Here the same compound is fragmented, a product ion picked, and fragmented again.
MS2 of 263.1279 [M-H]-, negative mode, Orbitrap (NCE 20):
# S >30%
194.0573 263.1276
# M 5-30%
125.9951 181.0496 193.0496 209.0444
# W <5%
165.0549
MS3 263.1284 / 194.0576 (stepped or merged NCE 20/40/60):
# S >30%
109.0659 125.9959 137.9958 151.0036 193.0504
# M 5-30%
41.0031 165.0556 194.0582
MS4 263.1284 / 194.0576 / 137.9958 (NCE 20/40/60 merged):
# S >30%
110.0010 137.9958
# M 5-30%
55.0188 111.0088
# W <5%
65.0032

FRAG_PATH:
C15H19O4-, minus C5H9 gives C10H10O4-, minus C4H8 gives C6H2O4-
Question: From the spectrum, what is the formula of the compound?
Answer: C15H20O4
Question: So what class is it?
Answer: Vinylogous acids
Question: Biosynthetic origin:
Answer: Terpenoids > Meroterpenoids > Polyprenylated cyclic polyketides (Hop meroterpenoids)
Question: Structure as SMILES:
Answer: C1(O)=C(O)C(=O)C(CC=C(C)C)(CC=C(C)C)C1=O
Question: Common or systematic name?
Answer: hulupinic acid
Question: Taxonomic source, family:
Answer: Cannabaceae
